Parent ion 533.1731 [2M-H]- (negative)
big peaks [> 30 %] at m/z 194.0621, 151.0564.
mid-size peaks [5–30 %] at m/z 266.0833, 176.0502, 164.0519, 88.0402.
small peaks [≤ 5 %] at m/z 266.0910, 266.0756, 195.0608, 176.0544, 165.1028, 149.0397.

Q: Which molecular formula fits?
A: C13H14FNO4
Q: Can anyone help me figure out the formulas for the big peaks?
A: 194.0621 C10H9FNO2-, 151.0564 C9H8FO-, 88.0402 C3H6NO2-
Q: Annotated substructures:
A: carboxylic acid, amide, benzene ring, aryl fluoride
Q: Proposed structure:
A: O=C(O)CCNC(=O)C1COc2ccc(F)cc2C1
Q: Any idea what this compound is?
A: 3-[(6-fluoro-3,4-dihydro-2H-1-benzopyran-3-yl)formamido]propanoic acid
Q: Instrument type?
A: Bruker timsTOF Pro 2
Q: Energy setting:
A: 60 eV
Q: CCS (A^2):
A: 219.1
